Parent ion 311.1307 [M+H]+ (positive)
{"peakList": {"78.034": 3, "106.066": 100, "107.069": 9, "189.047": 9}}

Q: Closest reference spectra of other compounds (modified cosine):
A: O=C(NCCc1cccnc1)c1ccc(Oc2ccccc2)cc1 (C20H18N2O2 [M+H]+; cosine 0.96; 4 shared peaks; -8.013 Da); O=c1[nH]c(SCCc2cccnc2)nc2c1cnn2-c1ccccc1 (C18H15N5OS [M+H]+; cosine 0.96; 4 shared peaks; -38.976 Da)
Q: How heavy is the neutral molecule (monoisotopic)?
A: 310.1230
Q: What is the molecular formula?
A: C17H15FN4O
Q: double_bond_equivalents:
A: 12
Q: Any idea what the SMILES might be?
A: O=C(NCCc1cccnc1)c1c[nH]nc1-c1ccccc1F
Q: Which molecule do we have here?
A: 3-(2-fluorophenyl)-N-[2-(pyridin-3-yl)ethyl]-1H-pyrazole-4-carboxamide
Q: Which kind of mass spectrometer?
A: Bruker timsTOF Pro 2
Q: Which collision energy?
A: 40 eV
Q: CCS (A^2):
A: 167.7
